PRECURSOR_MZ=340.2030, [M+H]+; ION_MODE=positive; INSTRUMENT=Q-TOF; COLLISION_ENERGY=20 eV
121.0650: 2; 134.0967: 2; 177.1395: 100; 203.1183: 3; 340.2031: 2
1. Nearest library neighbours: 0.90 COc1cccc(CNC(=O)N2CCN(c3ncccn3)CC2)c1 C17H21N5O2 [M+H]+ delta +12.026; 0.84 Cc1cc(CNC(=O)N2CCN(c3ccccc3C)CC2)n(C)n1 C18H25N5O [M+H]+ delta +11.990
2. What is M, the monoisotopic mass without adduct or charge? 339.1947
3. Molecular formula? C20H25N3O2
4. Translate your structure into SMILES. COc1cccc(CNC(=O)N2CCN(c3ccccc3C)CC2)c1
